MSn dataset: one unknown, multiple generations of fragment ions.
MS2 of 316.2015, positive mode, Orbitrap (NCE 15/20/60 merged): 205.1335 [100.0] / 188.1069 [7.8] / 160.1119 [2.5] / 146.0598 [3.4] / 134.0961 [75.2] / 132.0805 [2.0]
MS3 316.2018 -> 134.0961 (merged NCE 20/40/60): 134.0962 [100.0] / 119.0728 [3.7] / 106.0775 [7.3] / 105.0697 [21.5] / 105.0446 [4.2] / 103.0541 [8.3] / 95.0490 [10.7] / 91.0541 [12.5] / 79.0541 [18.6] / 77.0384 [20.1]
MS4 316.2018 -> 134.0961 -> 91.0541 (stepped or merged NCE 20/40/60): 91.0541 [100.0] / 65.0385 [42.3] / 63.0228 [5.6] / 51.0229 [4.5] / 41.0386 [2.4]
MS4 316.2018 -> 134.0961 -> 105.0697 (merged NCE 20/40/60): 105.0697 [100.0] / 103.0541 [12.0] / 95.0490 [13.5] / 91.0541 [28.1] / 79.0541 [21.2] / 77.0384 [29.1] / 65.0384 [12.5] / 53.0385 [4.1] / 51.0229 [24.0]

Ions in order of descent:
C18H26N3O2+ -(C9H14N2O2)-> C9H12N+ -(C2H5N)-> C7H7+
C18H26N3O2+ -(C9H14N2O2)-> C9H12N+ -(CH3N)-> C8H9+
Name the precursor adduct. [M+H]+. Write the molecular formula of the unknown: C18H25N3O2. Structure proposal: Cc1ccc(N2CCC(NC(=O)NC3CCCC3)C2=O)cc1C. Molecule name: 1-CYCLOPENTYL-3-[1-(3,4-DIMETHYLPHENYL)-2-OXOPYRROLIDIN-3-YL]UREA.
